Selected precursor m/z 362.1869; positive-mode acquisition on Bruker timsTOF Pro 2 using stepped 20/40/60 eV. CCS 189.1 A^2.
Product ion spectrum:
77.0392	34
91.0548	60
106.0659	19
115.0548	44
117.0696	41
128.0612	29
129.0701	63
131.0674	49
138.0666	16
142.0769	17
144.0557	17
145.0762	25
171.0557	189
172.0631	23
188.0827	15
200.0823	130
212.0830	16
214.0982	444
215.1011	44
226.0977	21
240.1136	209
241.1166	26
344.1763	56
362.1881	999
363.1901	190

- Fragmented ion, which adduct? [M+H]+
- So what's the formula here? C22H23N3O2
- Structure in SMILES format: OCC1CN(c2nccc(Oc3ccccc3)n2)CCC1c1ccccc1
